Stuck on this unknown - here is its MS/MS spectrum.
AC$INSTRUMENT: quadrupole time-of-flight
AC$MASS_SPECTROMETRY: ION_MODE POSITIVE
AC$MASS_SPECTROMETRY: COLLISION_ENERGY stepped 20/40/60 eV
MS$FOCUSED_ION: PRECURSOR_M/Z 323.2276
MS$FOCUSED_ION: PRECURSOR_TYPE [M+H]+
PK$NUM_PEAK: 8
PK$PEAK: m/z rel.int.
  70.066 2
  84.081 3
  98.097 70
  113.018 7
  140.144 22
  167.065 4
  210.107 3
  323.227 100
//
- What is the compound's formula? C17H30N4S
- Connectivity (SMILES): CC(CC1CCCCN1C)NC1CCN(c2nccs2)CC1
